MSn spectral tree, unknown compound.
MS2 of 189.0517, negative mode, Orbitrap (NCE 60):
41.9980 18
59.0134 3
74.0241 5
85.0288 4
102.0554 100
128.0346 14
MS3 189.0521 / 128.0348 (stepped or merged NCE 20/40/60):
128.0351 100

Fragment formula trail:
C6H9N2O5-, minus CH3NO2 gives C5H6NO3-
Precursor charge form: [M-H]-
What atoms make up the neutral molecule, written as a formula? C6H10N2O5
What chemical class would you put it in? Carboxylic acids and derivatives / Amino acids, peptides, and analogues
What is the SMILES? NC(=O)NC(CCC(=O)O)C(=O)O
Compound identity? Carglumic acid
Literature-reported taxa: Homo sapiens, Caenorhabditis elegans
